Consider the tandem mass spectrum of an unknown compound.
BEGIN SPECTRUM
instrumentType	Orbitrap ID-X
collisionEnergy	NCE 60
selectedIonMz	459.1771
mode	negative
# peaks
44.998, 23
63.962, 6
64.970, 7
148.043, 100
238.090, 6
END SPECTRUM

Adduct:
[M+HCOO]-
Mass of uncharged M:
414.1789
Calculated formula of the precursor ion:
C21H29F2N2O5S-
Top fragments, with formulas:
148.043 C5H10NO2S-; 64.970 HO2S-; 63.962 O2S-
Q: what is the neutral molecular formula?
C20H28F2N2O3S
Detected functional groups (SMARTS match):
amide; sulfonamide; benzene ring; piperidine
What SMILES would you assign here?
Cc1ccc(S(=O)(=O)N2CCCCC2)cc1C(=O)NCC1CCC(F)(F)CC1
